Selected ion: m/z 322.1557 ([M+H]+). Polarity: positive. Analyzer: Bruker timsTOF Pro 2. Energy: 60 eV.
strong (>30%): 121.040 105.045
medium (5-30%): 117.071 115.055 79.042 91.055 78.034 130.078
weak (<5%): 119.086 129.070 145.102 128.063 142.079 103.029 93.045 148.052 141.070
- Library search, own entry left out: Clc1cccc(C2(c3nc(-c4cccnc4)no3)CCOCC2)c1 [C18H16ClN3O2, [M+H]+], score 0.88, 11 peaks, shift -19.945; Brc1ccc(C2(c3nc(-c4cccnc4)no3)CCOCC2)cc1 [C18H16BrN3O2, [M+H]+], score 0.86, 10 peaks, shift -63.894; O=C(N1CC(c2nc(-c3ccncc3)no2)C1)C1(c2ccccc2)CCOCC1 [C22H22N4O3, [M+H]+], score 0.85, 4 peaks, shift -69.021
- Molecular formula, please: C19H19N3O2
- Formula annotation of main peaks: 121.040 C6H5N2O+; 117.071 C9H9+; 115.055 C9H7+; 105.045 C6H5N2+; 79.042 C5H5N+
- Hydrogen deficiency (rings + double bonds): 12
- Structure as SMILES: C1COCCC1(c1ccc(C)cc1)c1nc(-c2ccncc2)no1
- Compound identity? 4-{5-[4-(4-methylphenyl)oxan-4-yl]-1,2,4-oxadiazol-3-yl}pyridine
